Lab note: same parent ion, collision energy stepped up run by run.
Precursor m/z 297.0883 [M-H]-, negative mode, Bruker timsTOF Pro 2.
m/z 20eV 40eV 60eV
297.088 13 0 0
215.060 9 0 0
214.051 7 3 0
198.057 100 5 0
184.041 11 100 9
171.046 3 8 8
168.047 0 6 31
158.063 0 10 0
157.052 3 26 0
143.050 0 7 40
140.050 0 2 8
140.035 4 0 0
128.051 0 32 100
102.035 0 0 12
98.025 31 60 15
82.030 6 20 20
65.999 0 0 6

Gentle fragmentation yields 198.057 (C12H8NO2-) as the main ion, while stronger fragmentation makes 128.051 (C9H6N-) the main ion.
1. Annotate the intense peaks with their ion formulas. 198.057 C12H8NO2-, 184.041 C11H6NO2-, 168.047 C11H6NO-, 158.063 C10H8NO-, 143.050 C10H7O-, 128.051 C9H6N-, 98.025 C4H4NO2-, 82.030 C4H4NO-
2. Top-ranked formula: C16H14N2O4
3. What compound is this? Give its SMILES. Cc1cc(OCC(=O)Nc2ccc(O)c3ccccc23)no1
4. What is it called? N-(4-hydroxynaphthalen-1-yl)-2-[(5-methyl-1,2-oxazol-3-yl)oxy]acetamide
